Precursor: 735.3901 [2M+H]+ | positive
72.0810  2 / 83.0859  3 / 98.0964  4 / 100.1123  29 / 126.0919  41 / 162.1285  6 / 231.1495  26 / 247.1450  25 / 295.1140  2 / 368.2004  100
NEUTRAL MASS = 367.1930
FORMULA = C18H29N3O3S
SMILES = CCN(CC)S(=O)(=O)c1ccc(CNC(=O)N2CCCCCC2)cc1
INSTRUMENT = Bruker timsTOF Pro 2
COLLISION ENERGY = 60 eV
CCS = 266.1
